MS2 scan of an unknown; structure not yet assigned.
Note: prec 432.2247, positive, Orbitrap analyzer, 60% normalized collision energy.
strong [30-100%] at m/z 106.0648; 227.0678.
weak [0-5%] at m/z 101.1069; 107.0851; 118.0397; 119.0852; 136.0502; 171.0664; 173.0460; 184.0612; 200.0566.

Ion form [M+H]+; neutral M computed as 432.2247 - 1.0073 = 431.2174.
Of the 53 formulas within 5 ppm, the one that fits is C22H25N9O (-1.8 ppm, RDBE 15).
Annotated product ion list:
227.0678 C10H7N6O+, loss of C12H19N3
118.0397 C6H4N3+, loss of C16H22N6O
106.0648 C7H8N+, loss of C15H18N8O
With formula C22H25N9O, the structure that explains the spectrum is CN1CCN(Cc2ccc(NC(=O)c3[nH]ncc3Nc3ncnc4[nH]ccc34)cc2)CC1.
